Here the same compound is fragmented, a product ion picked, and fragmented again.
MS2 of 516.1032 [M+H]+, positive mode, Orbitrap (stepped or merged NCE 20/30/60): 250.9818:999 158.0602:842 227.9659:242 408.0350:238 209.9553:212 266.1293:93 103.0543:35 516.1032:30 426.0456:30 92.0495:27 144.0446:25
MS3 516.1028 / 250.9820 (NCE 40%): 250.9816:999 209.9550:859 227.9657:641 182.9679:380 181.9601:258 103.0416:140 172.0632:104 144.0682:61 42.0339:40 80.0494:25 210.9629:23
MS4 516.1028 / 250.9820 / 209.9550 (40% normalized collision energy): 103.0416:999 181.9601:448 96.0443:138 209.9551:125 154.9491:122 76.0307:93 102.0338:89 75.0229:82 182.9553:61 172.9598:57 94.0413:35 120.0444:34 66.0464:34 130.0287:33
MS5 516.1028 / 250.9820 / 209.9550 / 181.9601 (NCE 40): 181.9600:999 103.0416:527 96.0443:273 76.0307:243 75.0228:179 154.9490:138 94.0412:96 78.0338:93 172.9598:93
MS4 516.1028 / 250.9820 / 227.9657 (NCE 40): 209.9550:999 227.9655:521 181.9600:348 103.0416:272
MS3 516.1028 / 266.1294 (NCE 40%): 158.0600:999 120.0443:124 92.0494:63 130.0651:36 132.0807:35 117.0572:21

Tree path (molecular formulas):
C26H23BrN5O2+, minus C16H15N3O gives C10H8BrN2O+, minus C2H3N gives C8H5BrNO+, minus CO gives C7H5BrN+
C26H23BrN5O2+, minus C10H7BrN2O gives C16H16N3O+
- Identify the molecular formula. C26H22BrN5O2
- Any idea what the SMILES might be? C#CCN(Cc1cc2c(=O)nc(C)[nH]c2cc1Br)c1ccc(C(=O)NCc2cccnc2)cc1
